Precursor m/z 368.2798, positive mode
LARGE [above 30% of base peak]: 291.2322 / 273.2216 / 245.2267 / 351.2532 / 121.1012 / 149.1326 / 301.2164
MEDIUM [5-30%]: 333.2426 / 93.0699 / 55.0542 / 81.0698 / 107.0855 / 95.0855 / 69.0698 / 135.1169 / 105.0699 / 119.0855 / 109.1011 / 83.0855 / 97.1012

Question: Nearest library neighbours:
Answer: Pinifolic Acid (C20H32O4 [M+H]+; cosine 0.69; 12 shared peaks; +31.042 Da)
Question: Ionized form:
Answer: [M+NH4]+
Question: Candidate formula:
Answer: C21H34O4
Question: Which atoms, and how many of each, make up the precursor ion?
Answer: C21H38NO4+
Question: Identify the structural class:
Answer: Lipids and lipid-like molecules > Prenol lipids > Diterpenoids
Question: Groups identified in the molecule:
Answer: carboxylic acid, ester, methoxy
Question: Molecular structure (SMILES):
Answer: C=C1CCC2C(C)(C(=O)OC)CCCC2(C)C1CCC(C)CC(=O)O
Question: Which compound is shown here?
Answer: 1-Naphthalenepentanoic acid, decahydro-5-(methoxycarbonyl)-beta,5,8a-trimethyl-2-methylene-
Question: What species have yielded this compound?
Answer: Pinus sylvestris, Pinus nigra
Question: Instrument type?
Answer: Orbitrap ID-X, MSn scans merged into one pseudo-MS2
Question: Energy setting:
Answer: NCE 15/20/40/60 merged
